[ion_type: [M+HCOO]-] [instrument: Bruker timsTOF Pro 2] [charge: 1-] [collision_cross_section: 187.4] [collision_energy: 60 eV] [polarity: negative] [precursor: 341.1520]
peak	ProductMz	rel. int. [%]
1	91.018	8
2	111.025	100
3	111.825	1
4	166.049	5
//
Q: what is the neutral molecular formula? C15H21FN2O3. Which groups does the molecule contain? alcohol, urea, benzene ring, aryl fluoride. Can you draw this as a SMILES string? O=C(NCCOc1cccc(F)c1)NC1CCC(O)CC1.
